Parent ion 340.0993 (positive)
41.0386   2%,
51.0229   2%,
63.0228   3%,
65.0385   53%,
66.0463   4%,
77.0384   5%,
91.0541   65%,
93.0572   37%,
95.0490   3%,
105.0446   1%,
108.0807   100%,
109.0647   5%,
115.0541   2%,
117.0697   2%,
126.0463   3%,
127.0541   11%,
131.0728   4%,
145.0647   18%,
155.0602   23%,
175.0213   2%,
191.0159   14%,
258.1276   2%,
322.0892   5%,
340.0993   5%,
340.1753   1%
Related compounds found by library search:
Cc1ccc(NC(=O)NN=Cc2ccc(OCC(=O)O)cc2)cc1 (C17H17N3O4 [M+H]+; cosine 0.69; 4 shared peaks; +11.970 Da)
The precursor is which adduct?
[M+H]+
Deduce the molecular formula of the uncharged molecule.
C19H17NO3S
Key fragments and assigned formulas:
108.0807 C7H10N+, 93.0572 C6H7N+, 91.0541 C7H7+
What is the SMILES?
Cc1cccc(NC(=O)CS(=O)(=O)c2ccc3ccccc3c2)c1
Instrument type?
Orbitrap ID-X, MSn scans merged into one pseudo-MS2
CE:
NCE 20/30/40/60 merged
